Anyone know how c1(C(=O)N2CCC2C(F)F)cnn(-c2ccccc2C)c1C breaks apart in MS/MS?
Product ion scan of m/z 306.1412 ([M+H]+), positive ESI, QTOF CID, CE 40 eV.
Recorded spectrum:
Intense (over 30%): 132.0817, 199.0875 [C12H11N2O+], 91.0548. Moderate (5 to 30%): 306.1416 [C16H18F2N3O+], 117.0583 [C5H8FNO+], 106.0107 [C3H2F2NO+], 74.0043, 156.0719, 171.0924, 228.1137 [C13H14N3O+], 144.0812, 278.1105 [C14H14F2N3O+], 91.0362 [C4H5F2+]. Faint (up to 5%): 108.0625 [C4H8F2N+], 134.0417 [C5H6F2NO+], 184.0637 [C11H8N2O+].
